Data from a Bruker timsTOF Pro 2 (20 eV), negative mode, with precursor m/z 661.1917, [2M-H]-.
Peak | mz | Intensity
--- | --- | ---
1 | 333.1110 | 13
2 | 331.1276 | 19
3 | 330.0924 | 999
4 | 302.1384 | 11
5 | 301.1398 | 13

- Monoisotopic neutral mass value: 331.0991
- Best-fit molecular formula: C16H17N3O3S
